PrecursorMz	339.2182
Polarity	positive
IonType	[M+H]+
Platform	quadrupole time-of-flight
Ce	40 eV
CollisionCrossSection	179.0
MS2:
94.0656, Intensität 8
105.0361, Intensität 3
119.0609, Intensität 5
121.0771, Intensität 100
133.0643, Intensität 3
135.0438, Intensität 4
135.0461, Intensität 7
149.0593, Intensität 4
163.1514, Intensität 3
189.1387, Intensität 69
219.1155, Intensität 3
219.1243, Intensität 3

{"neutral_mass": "338.2107", "precursor_ion": "C20H27N4O+", "fragments": "189.1387 C12H17N2+, 121.0771 C7H9N2+, 119.0609 C7H7N2+, 94.0656 C6H8N+", "formula": "C20H26N4O", "rdbe": "10", "groups": "amide, pyridine, pyrazole", "smiles": "O=C(CCc1cccnc1)NC1CCCc2cn(C3CCCC3)nc21", "name": "N-(2-cyclopentyl-4,5,6,7-tetrahydro-2H-indazol-7-yl)-3-(pyridin-3-yl)propanamide"}
